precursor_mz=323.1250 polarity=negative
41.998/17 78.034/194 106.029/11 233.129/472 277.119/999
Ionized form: [M+HCOO]-. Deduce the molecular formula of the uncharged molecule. C14H18N2O4. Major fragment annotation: 277.119 C14H17N2O4-; 233.129 C13H17N2O2-; 78.034 C5H4N-. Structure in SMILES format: CC1(C)CC(NC(=O)c2cccc(C(=O)O)n2)CCO1. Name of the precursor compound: 6-[(2,2-dimethyloxan-4-yl)carbamoyl]pyridine-2-carboxylic acid. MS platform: Orbitrap ID-X. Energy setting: stepped or merged NCE 15/20/60.
